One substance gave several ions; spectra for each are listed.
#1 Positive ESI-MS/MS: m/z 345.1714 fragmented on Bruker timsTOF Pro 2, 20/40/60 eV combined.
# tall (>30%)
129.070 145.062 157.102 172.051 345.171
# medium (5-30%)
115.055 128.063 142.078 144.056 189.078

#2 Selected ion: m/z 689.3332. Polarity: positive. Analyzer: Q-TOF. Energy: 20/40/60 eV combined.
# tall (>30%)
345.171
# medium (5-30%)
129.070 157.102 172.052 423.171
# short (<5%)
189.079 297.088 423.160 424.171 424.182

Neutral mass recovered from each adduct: 344.1641 from 345.1714 as [M+H]+; 344.1630 from 689.3332 as [2M+H]+.
FORMULA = C21H20N4O
FRAGMENTS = from the [2M+H]+ precursor, 345.171 C21H21N4O+; 172.052 C9H6N3O+; 157.102 C12H13+; 129.070 C10H9+
SMILES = O=C(NCC1CC12CCc1ccccc12)c1cccc(-n2cncn2)c1
